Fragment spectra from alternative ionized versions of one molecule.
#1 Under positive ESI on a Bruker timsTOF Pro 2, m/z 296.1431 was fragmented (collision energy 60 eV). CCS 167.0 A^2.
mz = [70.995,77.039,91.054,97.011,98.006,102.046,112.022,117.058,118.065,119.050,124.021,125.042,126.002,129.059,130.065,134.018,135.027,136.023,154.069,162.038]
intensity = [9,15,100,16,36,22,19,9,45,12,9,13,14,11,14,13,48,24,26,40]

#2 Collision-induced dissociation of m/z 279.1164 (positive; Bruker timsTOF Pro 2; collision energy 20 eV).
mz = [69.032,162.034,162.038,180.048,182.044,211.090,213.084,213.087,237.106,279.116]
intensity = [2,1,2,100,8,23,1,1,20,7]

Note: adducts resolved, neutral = 295.1358 from 296.1431 as [M+H]+; 295.1357 from 279.1164 as [M+H-NH3]+.
{"formula": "C14H21N3O2S", "fragments": "from the [M+H]+ precursor, 162.038 C9H8NS+; 154.069 C8H12NS+; 136.023 C7H6NS+; 135.027 C8H7S+; 98.006 C4H4NS+", "smiles": "CC(CC(N)=O)N(C)C(=O)c1scnc1C1CCCC1"}
